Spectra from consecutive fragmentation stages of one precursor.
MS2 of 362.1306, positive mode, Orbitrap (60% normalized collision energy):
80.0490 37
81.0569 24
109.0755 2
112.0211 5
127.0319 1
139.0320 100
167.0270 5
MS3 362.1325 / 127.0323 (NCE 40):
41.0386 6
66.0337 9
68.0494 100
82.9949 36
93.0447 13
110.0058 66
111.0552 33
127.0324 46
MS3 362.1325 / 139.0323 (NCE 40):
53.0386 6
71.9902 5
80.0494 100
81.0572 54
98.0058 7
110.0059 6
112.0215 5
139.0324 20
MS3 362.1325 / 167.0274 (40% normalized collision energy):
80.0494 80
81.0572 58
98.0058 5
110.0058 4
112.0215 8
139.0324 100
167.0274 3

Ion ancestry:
C21H20N3OS+, minus C16H13NO gives C5H7N2S+
C21H20N3OS+, minus C15H13NO gives C6H7N2S+
C21H20N3OS+, minus C14H13N gives C7H7N2OS+
Identify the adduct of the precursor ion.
[M+H]+
Molecular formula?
C21H19N3OS
Give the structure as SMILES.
Cc1ccnc(SCC(=O)N2c3ccccc3CCc3ccccc32)n1
